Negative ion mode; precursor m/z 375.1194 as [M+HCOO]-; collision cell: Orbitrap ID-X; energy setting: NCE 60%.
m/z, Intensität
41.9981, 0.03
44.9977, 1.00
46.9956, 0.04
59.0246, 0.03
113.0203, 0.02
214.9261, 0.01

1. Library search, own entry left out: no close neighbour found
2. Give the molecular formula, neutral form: C15H20F2N2O2S
3. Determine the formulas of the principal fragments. 46.9956 CH3S-; 41.9981 CNO-
4. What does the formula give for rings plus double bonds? 6
5. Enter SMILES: CSCC(C)NC(=O)NC1CCOC1c1ccc(F)c(F)c1
